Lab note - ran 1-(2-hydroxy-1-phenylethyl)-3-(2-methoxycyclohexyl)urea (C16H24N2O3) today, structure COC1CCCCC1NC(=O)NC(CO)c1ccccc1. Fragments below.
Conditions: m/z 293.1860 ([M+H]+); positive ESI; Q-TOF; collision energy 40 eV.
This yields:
BIG PEAKS, over 30%: 103.055 [C8H7+], 98.097 [C6H12N+], 81.070 [C6H9+]
MID-SIZE PEAKS, 5 to 30%: 130.123 [C7H16NO+], 121.065 [C8H9O+], 113.096 [C7H13O+], 79.054 [C6H7+], 77.039 [C6H5+]
SMALL PEAKS, up to 5%: 91.055 [C7H7+]
Ion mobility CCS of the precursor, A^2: 169.4
